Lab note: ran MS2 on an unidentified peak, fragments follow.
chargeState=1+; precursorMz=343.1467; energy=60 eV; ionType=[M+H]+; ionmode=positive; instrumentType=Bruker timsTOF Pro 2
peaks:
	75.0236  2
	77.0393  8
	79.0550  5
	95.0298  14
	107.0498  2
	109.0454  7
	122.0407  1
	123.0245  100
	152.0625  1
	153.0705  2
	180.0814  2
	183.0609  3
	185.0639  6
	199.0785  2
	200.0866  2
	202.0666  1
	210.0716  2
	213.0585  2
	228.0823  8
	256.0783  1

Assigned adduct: [M+H]+. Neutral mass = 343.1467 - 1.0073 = 342.1394 Da.
Formula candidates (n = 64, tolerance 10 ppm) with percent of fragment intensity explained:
C12H19FN8OS +2.2 ppm, 93%
C17H16F2N6 -3.0 ppm, 94%
C19H19FN2O3 +4.2 ppm, 100%
On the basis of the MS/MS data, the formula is C19H19FN2O3 (+4.2 ppm; 11 rings and double bonds).
Consistent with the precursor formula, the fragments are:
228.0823 C14H11FNO+, loss of C5H9NO2
185.0639 C12H8FN+, loss of C7H12NO3
123.0245 C7H4FO+, loss of C12H16N2O2
109.0454 C7H6F+, loss of C12H14N2O3; fluorobenzyl
95.0298 C6H4F+, loss of C13H16N2O3
For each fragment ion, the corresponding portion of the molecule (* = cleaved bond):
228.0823 *c1ccc(C)c(NC(=O)c2ccccc2F)c1
123.0245 *C(=O)c1ccccc1F
95.0298 *c1ccccc1F
Compound: Cc1ccc(C(=O)NC2CCOC2)cc1NC(=O)c1ccccc1F; Formula: C19H19FN2O3
